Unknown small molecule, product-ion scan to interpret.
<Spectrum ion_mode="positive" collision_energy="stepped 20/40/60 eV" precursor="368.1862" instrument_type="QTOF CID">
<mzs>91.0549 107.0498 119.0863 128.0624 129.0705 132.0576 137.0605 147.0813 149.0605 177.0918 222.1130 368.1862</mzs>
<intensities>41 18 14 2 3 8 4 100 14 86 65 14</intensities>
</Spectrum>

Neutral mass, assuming [M+H]+: 368.1862 - 1.0073 = 367.1789 Da.
Of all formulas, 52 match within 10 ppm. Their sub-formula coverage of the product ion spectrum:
C15H25N7O2S -0.3 ppm, 100%
C22H25NO4 +1.5 ppm, 100%
C19H26FNO5 -1.6 ppm, 100%
C17H26ClN5O2 +3.9 ppm, 100%
C16H26N5O3P +4.3 ppm, 100%
Result: C22H25NO4 (+1.5 ppm, RDBE 11). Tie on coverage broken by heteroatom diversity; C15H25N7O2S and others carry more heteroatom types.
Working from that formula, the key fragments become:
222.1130 C12H16NO3+, loss of C10H10O
177.0918 C11H13O2+, loss of C11H13NO2
149.0605 C9H9O2+, loss of C13H17NO2
147.0813 C10H11O+, loss of C12H15NO3
119.0863 C9H11+, loss of C13H15NO4
107.0498 C7H7O+, loss of C15H19NO3
91.0549 C7H7+, loss of C15H19NO4; benzyl/tropylium
The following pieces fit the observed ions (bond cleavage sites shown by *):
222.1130 *NC(=O)C(C)(C)c1ccc2c(c1)OCCO2
177.0918 *C(C)(C)c1ccc2c(c1)OCCO2
147.0813 *C1CCCOc2ccccc21
107.0498 *COc1ccccc1*
Verdict: 2-(2,3-dihydro-1,4-benzodioxin-6-yl)-2-methyl-N-(2,3,4,5-tetrahydro-1-benzoxepin-5-yl)propanamide, formula C22H25NO4, SMILES CC(C)(C(=O)NC1CCCOc2ccccc21)c1ccc2c(c1)OCCO2.
